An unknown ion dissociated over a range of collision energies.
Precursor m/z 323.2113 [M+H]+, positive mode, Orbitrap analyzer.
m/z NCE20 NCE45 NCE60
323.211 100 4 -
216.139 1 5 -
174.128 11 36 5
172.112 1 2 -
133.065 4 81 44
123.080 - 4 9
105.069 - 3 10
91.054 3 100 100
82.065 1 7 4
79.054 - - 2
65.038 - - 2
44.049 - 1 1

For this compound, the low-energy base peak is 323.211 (C21H27N2O+) and the high-energy base peak is 91.054 (C7H7+).
Formula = C21H26N2O
Smiles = c1(C)cc(C)cc(C(=O)NC2CCN(Cc3ccccc3)CC2)c1
